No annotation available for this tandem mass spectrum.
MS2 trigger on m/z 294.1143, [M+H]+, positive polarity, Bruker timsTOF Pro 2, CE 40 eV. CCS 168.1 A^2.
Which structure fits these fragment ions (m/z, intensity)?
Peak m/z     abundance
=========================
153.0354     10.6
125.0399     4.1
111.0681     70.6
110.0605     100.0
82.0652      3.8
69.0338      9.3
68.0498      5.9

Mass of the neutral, [M+H]+ basis: 294.1143 - 1.0073 = 293.1070 Da
10 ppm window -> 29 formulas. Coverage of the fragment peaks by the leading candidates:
C12H17F2NO5 -1.6 ppm, 100%
C15H16FNO4 +2.3 ppm, 100%
C11H15N7OS +3.9 ppm, 100%
C15H19NO3S -5.3 ppm, 100%
C18H15NO3 +6.2 ppm, 100%
The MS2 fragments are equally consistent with C15H16FNO4 and with C18H15NO3; C15H16FNO4 is the formula (+2.3 ppm, RDBE 8).
Here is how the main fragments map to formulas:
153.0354 C8H6FO2+, loss of C7H11NO2
125.0399 C7H6FO+, loss of C8H11NO3
111.0681 C6H9NO+, loss of C9H8FO3
110.0605 C6H8NO+, loss of C9H9FO3
68.0498 C4H6N+, loss of C11H11FO4
Hence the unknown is COC(=O)c1cc(F)c(C)c(OCc2nc(C)c(C)o2)c1, corresponding to C15H16FNO4.
